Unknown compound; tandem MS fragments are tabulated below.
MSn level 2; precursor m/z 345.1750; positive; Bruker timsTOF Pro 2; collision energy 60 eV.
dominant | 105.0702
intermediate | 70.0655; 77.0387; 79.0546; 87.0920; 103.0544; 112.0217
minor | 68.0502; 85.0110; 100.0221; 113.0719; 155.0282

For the [M+H]+ case the neutral comes to 345.1750 - 1.0073 = 344.1677 Da.
Q: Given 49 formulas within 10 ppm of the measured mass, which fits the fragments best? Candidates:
C15H25FN4O2S -1.5 ppm, 100%
C18H24N4OS +1.9 ppm, 100%
C15H28N4OS2 -7.9 ppm, 100%
Candidates C18H24N4OS and C15H28N4OS2 share identical fragment coverage; final call C18H24N4OS (+1.9 ppm, RDBE 9).
Proposed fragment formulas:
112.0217 C5H6NS+, loss of C13H19N3O
105.0702 C8H9+, loss of C10H16N4OS
103.0544 C8H7+, loss of C10H18N4OS
87.0920 C4H11N2+, loss of C14H14N2OS
79.0546 C6H7+, loss of C12H18N4OS
77.0387 C6H5+, loss of C12H20N4OS; phenyl
70.0655 C4H8N+, loss of C14H17N3OS; pyrrolinium (proline/pyrrolidine immonium)
Product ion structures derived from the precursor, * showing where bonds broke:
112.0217 *Cc1scnc1C
105.0702 *C(C)c1ccccc1
103.0544 *C(C)c1ccccc1
87.0920 *NC1CCN(*)C1
Conclusion: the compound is Cc1ncsc1CNC(=O)NC1CCN(C(C)c2ccccc2)C1, formula C18H24N4OS.
